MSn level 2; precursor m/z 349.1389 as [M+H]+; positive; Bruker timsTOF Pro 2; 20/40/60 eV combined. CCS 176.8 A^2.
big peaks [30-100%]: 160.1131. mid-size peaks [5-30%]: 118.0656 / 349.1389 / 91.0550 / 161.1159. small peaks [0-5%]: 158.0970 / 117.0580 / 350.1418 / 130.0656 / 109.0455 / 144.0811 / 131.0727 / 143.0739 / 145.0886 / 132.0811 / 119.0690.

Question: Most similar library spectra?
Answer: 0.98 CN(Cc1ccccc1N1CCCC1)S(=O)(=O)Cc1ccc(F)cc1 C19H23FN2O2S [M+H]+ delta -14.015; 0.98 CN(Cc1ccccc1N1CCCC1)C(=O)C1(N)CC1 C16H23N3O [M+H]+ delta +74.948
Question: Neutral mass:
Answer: 348.1308
Question: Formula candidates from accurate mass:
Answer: C18H21FN2O2S (+2.4 ppm), C11H18F2N8OS (+6.9 ppm), C17H29ClOS2 (-9.2 ppm); 83 CHNOPSFCl formulas within 10 ppm
Question: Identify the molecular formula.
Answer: C18H21FN2O2S
Question: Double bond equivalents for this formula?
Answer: 9
Question: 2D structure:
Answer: c1(N2CCCC2)ccccc1CNS(=O)(=O)Cc1cccc(F)c1
